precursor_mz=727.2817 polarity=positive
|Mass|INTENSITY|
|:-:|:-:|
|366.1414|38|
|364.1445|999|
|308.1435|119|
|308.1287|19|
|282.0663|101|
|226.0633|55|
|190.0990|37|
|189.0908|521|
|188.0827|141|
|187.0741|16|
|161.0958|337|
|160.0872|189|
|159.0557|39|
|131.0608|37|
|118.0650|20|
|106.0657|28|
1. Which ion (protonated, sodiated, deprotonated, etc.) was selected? [2M+H]+
2. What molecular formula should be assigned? C16H21N5O3S
3. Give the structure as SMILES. C1CCCC(S(=O)(=O)Cc2cccc(NC(=O)Cn3cnnn3)c2)C1
4. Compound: N-{3-[(cyclohexanesulfonyl)methyl]phenyl}-2-(1H-1,2,3,4-tetrazol-1-yl)acetamide
5. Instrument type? Bruker timsTOF Pro 2
6. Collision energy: 40 eV
7. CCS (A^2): 263.0
